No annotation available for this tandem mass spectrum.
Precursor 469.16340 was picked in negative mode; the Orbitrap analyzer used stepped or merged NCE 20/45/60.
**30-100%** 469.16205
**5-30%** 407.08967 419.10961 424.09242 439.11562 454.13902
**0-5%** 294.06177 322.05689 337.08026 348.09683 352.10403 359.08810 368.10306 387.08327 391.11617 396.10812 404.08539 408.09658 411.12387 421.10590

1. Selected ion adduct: [M-H]-
2. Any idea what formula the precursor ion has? C22H22FN6O5-
3. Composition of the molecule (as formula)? C22H23FN6O5
4. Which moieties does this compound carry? lactam, methoxy, aniline nitrogen, benzene ring, pyridine, pyrimidine, aryl fluoride
5. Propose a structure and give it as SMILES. c1(OC)cc(Nc2ncc(F)c(Nc3ccc4c(n3)NC(=O)C(C)(C)O4)n2)cc(OC)c1OC
